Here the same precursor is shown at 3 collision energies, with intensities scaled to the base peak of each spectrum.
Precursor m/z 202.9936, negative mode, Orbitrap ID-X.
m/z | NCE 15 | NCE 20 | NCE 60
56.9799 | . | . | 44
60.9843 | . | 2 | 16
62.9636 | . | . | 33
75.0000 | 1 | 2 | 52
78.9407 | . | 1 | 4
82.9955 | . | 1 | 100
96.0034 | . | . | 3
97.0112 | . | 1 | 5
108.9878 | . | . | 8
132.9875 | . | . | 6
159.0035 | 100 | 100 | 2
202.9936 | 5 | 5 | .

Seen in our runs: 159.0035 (C6H8OPS-) tops the low-energy scan, 82.9955 (C4H3S-) tops the high-energy scan.
ADDUCT: [M-H]-
FRAGMENTS: 159.0035 C6H8OPS-; 82.9955 C4H3S-; 75.0000 C2H4OP-; 60.9843 CH2OP-
FORMULA: C7H9O3PS
SMILES: CP(C)(=O)c1csc(C(=O)O)c1
